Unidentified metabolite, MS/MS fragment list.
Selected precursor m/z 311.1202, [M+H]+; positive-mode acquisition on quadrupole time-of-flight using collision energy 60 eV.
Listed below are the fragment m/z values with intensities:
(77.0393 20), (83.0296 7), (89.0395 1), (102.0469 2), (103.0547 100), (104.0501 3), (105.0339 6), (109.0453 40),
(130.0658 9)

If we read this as [M+H]+, the neutral should be 311.1202 - 1.0073 = 310.1129 Da.
47 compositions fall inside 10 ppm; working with C18H15FN2O2 (+3.8 ppm; RDBE 12).
With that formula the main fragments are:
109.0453 C7H6F+, loss of C11H10N2O2; fluorobenzyl
103.0547 C8H7+, loss of C10H9FN2O2
Pretty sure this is O=C(Cc1ccccc1F)NCc1coc(-c2ccccc2)n1 - formula checks out as C18H15FN2O2.
